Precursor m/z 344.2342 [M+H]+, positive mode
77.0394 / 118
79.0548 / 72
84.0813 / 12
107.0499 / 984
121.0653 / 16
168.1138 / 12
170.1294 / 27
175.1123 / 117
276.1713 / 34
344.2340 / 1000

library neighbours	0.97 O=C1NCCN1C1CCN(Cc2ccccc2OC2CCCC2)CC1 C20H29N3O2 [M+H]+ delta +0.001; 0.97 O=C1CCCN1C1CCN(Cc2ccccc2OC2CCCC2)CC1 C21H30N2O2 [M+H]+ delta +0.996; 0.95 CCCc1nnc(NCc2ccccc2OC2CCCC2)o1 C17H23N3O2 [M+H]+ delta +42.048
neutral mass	343.2260
formula	C20H29N3O2
diagnostic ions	77.0394 = phenyl
name	1-(1-{[2-(cyclopentyloxy)phenyl]methyl}piperidin-3-yl)imidazolidin-2-one
smiles	O=C1NCCN1C1CCCN(Cc2ccccc2OC2CCCC2)C1
instrument	Bruker timsTOF Pro 2
collision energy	stepped 20/40/60 eV
ccs	181.4
